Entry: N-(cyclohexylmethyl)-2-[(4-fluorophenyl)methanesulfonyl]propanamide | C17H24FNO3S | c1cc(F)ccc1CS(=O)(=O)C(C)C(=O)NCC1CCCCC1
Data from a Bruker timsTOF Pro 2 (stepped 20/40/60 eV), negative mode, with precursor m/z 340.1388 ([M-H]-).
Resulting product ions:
mz:63.963 ab:23 | mz:73.983 ab:8 | mz:137.077 ab:27 | mz:201.039 ab:2 | mz:213.083 ab:15 | mz:231.094 ab:82 | mz:276.178 ab:28 | mz:340.139 ab:100
Ion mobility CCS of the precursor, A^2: 180.2
